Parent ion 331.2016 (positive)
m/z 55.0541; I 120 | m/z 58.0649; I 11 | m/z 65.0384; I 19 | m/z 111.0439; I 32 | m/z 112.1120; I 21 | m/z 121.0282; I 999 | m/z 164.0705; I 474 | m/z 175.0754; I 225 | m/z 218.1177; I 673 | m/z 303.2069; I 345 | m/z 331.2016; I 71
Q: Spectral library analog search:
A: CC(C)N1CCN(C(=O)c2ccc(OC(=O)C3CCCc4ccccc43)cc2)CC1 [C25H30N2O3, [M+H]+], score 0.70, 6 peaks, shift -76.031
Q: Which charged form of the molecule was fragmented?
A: [M+H]+
Q: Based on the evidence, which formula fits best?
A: C19H26N2O3
Q: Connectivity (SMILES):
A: CC(C)CC1C(=O)NCCN1C(=O)c1ccc(OCC2CC2)cc1
Q: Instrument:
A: Orbitrap ID-X
Q: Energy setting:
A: stepped or merged NCE 20/30/60
